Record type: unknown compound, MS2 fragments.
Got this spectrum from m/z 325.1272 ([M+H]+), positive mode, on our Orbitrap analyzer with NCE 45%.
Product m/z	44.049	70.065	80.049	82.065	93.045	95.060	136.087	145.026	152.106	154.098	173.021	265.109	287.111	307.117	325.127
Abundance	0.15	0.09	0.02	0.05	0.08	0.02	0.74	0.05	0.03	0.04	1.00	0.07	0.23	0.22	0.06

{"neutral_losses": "H2O (water) to 307.117", "formula": "C15H15F3N4O", "smiles": "CN(C)c1ccnc(CNC(=O)c2ccccc2C(F)(F)F)n1"}
